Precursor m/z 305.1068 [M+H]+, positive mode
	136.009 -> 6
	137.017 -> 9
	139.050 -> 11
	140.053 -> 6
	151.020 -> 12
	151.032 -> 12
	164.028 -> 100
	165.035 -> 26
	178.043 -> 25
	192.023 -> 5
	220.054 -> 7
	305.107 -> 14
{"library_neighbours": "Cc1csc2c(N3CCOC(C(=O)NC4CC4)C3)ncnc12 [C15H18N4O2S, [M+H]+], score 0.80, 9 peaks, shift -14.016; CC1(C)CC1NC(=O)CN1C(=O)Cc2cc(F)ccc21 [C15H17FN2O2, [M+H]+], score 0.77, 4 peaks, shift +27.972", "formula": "C14H16N4O2S", "fragments": "220.054 C10H10N3OS+, 178.043 C8H8N3S+, 165.035 C7H7N3S+, 164.028 C7H6N3S+, 151.020 C6H5N3S+, 139.050 C6H7N2O2+, 137.017 C6H5N2S+, 136.009 C6H4N2S+", "smiles": "O=C(NC1CC1)C1CN(c2nc3cnccc3s2)CCO1", "name": "N-cyclopropyl-4-{[1,3]thiazolo[4,5-c]pyridin-2-yl}morpholine-2-carboxamide", "instrument": "Orbitrap ID-X", "collision_energy": "NCE 60"}
